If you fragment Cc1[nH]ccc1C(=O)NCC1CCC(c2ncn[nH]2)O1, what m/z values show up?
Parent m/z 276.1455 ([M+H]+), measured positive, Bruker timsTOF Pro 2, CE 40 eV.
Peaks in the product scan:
strong (>30%): 108.045
medium (5-30%): 134.072 152.083 169.109
weak (<5%): 80.051 151.099
CCS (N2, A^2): 163.4
